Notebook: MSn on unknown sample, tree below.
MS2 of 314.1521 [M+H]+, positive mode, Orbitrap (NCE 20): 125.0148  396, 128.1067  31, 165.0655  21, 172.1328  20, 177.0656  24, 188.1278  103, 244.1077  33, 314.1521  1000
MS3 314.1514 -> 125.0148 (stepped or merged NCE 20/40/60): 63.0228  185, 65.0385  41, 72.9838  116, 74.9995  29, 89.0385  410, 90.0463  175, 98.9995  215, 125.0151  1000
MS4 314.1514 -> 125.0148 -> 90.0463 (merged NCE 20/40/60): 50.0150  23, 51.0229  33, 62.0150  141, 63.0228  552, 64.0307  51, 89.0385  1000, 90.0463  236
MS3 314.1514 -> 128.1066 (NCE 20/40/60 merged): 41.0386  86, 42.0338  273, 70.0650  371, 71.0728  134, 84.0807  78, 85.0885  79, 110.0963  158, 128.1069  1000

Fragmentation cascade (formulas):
C16H25ClNO3+ -(C9H19NO3)-> C7H6Cl+ -(Cl)-> C7H6+
C16H25ClNO3+ -(C9H11ClO2)-> C7H14NO+
Question: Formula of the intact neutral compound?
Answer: C16H24ClNO3
Question: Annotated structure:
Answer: CC1CN(CC(O)COCc2ccc(Cl)cc2)CC(C)O1
